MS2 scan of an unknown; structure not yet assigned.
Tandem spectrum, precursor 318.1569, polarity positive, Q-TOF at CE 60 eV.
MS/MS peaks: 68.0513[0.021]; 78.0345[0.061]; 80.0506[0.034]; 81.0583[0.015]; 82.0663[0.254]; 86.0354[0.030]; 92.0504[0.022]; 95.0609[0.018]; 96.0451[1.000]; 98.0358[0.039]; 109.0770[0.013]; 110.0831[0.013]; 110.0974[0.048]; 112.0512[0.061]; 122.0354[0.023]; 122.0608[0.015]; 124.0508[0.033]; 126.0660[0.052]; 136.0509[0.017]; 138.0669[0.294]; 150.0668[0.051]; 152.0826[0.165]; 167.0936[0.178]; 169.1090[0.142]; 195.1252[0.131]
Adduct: [M+H]+
Precursor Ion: C15H20N5O3+
Formula: C15H19N5O3
Smiles: CC(Oc1cccnc1)C(=O)N1CCC(c2nc(=O)[nH][nH]2)CC1
